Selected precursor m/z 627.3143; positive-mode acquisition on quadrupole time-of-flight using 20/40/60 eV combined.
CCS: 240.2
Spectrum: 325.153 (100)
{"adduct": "[2M+Na]+", "formula": "C17H22N2O3"}
